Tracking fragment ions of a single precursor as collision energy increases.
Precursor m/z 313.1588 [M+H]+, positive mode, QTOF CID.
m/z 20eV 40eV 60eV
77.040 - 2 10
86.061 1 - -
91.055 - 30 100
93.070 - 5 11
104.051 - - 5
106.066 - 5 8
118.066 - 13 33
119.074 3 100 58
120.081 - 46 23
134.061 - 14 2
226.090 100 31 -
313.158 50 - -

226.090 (C11H16NO2S+) dominates at low energy and 91.055 (C7H7+) at high energy.
{"fragments": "226.090 C11H16NO2S+; 120.081 C8H10N+; 119.074 C8H9N+; 118.066 C8H8N+; 93.070 C7H9+; 91.055 C7H7+", "formula": "C15H24N2O3S", "smiles": "CCCS(=O)(=O)Nc1cc(CN2CCOCC2)ccc1C"}
